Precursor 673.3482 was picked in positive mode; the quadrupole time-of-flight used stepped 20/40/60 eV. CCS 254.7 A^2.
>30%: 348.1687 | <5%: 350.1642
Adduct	[2M+Na]+
Neutral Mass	325.1790
Formula	C19H23N3O2
Precursor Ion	C38H46N6NaO4+
Fragments	348.1687 C19H23N3NaO2+
